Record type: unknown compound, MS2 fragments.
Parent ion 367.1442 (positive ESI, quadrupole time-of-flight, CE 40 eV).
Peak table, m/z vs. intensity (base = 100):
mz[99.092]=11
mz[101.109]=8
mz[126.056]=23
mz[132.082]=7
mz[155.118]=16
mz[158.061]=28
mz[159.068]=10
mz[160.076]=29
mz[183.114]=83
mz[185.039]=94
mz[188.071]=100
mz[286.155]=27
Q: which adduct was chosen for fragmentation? [M+H]+
Elemental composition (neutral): C16H22N4O4S
Suggested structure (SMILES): CC1CN(C(=O)C2CC(=O)N(c3cccc(S(N)(=O)=O)c3)C2)CCN1
Name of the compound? 3-[4-(3-methylpiperazine-1-carbonyl)-2-oxopyrrolidin-1-yl]benzene-1-sulfonamide
